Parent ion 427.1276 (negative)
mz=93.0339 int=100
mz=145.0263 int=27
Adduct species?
[M-H]-
Candidate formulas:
C23H19F3N2O3 (+0.2 ppm), C15H21ClF4N6O2 (-0.4 ppm), C14H22ClN10O2P (-1.1 ppm), C17H20F3N6O2P (+2.6 ppm), C16H24F4N4OS2 (+4.9 ppm); 115 CHNOPSFCl formulas within 5 ppm
Formula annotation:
C23H19F3N2O3
Formula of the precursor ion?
C23H18F3N2O3-
Connectivity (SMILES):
O=C(NCCOc1ccccc1)c1ccccc1NC(=O)c1ccccc1C(F)(F)F
Instrument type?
Orbitrap ID-X
CE:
NCE 60%
